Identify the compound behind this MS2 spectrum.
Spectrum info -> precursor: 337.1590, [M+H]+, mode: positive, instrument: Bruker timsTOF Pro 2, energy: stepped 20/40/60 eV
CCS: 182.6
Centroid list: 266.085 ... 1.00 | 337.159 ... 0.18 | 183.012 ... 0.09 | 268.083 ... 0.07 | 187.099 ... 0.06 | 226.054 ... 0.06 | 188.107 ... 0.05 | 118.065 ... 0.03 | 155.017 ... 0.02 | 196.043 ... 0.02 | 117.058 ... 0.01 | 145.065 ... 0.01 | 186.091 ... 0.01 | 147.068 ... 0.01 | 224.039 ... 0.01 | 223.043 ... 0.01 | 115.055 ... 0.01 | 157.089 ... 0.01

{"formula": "C17H24N2O3S", "smiles": "CN(CCN(C(=O)c1cccc(S(C)(=O)=O)c1)C1CC1)C1CC1"}
